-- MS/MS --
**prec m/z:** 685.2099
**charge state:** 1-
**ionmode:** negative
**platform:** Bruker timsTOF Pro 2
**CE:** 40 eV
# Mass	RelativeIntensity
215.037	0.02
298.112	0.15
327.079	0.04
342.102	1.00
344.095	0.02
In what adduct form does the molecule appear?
[2M-H]-
Deduce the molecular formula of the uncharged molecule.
C15H21NO6S
Molecular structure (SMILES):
COc1cc(S(=O)(=O)N2CCC(C(=O)O)CC2)c(OC)cc1C
Which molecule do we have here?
1-(2,5-dimethoxy-4-methylbenzenesulfonyl)piperidine-4-carboxylic acid
